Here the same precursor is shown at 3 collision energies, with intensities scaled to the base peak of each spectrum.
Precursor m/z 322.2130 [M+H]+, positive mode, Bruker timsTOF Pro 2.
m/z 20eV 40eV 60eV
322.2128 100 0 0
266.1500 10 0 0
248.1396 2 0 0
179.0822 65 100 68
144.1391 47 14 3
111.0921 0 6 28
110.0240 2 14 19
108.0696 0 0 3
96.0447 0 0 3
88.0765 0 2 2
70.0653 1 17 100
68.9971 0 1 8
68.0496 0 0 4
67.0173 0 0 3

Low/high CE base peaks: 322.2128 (C17H28N3O3+) / 70.0653 (C4H8N+).
{"fragments": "266.1500 C13H20N3O3+; 179.0822 C9H11N2O2+; 144.1391 C8H18NO+; 111.0921 C6H11N2+; 110.0240 C5H4NO2+; 70.0653 C4H8N+", "formula": "C17H27N3O3", "smiles": "Cc1nc(C(C)C)[nH]c(=O)c1C(=O)N1CCC(OCC(C)C)C1"}
